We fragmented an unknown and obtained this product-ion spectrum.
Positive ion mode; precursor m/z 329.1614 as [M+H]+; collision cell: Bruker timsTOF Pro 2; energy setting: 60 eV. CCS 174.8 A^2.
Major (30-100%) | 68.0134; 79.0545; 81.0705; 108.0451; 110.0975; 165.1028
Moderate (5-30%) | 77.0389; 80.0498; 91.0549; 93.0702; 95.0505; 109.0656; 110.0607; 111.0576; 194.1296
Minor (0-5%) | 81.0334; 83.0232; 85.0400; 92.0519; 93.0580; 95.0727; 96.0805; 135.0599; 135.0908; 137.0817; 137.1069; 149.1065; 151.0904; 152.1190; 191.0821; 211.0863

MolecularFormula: C17H20N4O3
Best-matching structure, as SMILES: Cc1noc(C23CCCC2CN(C(=O)c2conc2C2CC2)C3)n1
